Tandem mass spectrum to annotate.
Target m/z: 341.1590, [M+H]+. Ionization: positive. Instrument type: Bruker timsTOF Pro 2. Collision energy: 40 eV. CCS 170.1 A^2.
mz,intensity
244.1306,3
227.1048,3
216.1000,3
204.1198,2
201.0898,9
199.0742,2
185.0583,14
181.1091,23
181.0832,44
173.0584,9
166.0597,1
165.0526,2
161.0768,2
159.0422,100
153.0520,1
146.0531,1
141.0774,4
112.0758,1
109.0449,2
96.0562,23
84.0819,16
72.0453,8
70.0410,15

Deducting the [M+H]+ adduct from the precursor gives 341.1590 - 1.0073 = 340.1517 Da.
Accurate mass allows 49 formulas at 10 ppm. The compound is C16H19F3N4O (+1.8 ppm, 8 rings plus double bonds).
Formulas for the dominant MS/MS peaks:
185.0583 C10H8F3+, loss of C6H12N4O
181.1091 C8H13N4O+, loss of C8H7F3
159.0422 C8H6F3+, loss of C8H14N4O
84.0819 C5H10N+, loss of C11H10F3N3O
70.0410 C2H4N3+, loss of C14H16F3NO
Putative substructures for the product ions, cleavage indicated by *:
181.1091 *C(C)(C)NC(=O)C(C)n1cncn1
159.0422 *Cc1ccc(C(F)(F)F)cc1
70.0410 *n1cncn1
Our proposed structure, CC(C(=O)NC(C)(C)Cc1ccc(C(F)(F)F)cc1)n1cncn1, matches the formula C16H19F3N4O.
This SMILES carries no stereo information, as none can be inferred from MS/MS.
